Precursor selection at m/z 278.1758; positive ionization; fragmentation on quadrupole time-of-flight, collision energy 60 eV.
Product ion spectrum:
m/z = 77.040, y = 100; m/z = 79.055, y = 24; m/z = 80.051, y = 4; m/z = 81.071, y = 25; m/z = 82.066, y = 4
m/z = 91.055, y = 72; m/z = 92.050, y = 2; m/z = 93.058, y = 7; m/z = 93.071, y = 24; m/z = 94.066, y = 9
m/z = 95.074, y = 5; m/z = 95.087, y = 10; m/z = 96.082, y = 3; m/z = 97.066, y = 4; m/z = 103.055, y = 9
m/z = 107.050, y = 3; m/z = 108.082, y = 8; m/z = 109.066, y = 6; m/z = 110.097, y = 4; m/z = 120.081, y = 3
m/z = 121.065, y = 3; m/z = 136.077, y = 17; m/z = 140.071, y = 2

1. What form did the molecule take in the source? [M+H]+
2. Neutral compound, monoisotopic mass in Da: 277.1678
3. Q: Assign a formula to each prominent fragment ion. 136.077 C8H10NO+; 95.087 C7H11+; 94.066 C6H8N+; 93.071 C7H9+; 91.055 C7H7+; 81.071 C6H9+; 79.055 C6H7+; 77.040 C6H5+
4. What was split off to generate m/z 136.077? C8H14O2
5. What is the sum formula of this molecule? C16H23NO3
6. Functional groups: carboxylic acid; amide; piperidine
7. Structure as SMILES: O=C(O)C1CC12CCN(C(=O)CC1=CCCCC1)CC2
